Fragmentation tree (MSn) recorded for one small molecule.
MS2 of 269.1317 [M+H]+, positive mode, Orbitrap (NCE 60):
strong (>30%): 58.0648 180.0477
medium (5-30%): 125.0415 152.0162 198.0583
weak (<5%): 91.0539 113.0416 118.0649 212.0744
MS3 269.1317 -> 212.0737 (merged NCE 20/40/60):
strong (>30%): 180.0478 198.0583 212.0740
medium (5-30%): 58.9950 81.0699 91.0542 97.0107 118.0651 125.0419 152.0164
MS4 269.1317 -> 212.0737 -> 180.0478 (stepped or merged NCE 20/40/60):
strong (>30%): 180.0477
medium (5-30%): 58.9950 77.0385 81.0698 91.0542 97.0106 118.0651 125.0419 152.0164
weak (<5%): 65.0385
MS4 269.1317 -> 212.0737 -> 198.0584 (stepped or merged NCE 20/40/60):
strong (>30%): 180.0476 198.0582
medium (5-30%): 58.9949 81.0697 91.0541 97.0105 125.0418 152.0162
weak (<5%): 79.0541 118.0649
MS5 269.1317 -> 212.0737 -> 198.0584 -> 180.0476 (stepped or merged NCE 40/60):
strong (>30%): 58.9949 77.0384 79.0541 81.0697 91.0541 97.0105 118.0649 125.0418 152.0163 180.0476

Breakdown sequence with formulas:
C13H21N2O2S+ -(C3H7N)-> C10H14NO2S+ -(CH4O)-> C9H10NOS+
C13H21N2O2S+ -(C3H7N)-> C10H14NO2S+ -(CH2)-> C9H12NO2S+ -(H2O)-> C9H10NOS+
- Assigned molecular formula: C13H20N2O2S
- What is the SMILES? COC(=O)c1c(N)sc2c1CC(C)(C)NC2(C)C
